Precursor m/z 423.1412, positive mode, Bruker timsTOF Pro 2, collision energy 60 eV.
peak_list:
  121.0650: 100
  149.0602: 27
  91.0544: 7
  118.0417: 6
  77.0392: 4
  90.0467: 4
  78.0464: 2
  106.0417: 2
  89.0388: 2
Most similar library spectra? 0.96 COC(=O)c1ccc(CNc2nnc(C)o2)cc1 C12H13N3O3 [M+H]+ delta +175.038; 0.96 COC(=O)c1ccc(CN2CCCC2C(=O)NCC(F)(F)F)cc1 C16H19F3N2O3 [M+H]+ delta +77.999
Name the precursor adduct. [M+H]+
exact_mass_neutral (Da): 422.1334
Formula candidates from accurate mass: C22H21F3O5 (-0.4 ppm), C20H26N2O4S2 (+1.2 ppm), C16H32ClFO5S2 (-5.8 ppm); 216 CHNOPSFCl formulas within 10 ppm
Which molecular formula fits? C20H26N2O4S2
Which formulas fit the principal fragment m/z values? 149.0602 C9H9O2+, 121.0650 C8H9O+, 118.0417 C8H6O+, 91.0544 C7H7+, 77.0392 C6H5+
Any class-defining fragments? 91.0544 = benzyl/tropylium; 77.0392 = phenyl
Structure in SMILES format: COC(=O)c1ccc(CSc2ccc(S(=O)(=O)N(C(C)C)C(C)C)cn2)cc1
